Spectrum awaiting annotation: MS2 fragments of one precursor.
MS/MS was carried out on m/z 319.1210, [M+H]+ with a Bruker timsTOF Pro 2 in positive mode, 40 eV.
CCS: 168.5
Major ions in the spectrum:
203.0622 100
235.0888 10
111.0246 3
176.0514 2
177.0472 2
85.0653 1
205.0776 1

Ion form [M+H]+; neutral M computed as 319.1210 - 1.0073 = 318.1137.
Filtering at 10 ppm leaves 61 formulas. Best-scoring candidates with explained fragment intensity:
C15H15FN4O3 +2.8 ppm, 100%
C11H14N10S +4.3 ppm, 100%
C9H16FN8O2P +6.1 ppm, 100%
Both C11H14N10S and C15H15FN4O3 rationalize the MS/MS pattern to the same extent, and the correct formula is C15H15FN4O3 (+2.8 ppm, RDBE 10).
Proposed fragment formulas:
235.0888 C12H12FN2O2+, loss of C3H4N2O
203.0622 C11H8FN2O+, loss of C4H8N2O2
Structural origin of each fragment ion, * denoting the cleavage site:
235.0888 *C1CC(OC)CN1c1nc2cc(F)ccc2o1
203.0622 *C1CC(*)N(c2nc3cc(F)ccc3o2)C1
The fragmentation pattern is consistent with c12ccc(F)cc1nc(N1CC(OC)CC1c1nc(C)no1)o2, formula C15H15FN4O3.
